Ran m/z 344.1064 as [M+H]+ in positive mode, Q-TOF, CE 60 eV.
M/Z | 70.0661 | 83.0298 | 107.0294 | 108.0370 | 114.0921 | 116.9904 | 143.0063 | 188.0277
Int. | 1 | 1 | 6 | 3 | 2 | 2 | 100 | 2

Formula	C16H19ClFNO4
Precursor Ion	C16H20ClFNO4+
Fragments	143.0063 C7H5ClF+, 108.0370 C7H5F+, 107.0294 C7H4F+
Rdbe	7
Groups	carboxylic acid; amide; benzene ring; aryl fluoride; aryl chloride
Smiles	O=C(O)CCN(C(=O)Cc1c(F)cccc1Cl)C1CCOCC1
